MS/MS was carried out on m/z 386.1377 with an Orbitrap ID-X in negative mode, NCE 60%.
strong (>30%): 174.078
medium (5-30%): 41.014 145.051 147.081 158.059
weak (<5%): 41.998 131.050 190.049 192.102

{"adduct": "[M+Cl]-", "formula": "C19H21N5O2", "smiles": "CC(O)(CCc1ccccc1)C(=O)NCc1nc(-c2ccccn2)n[nH]1"}
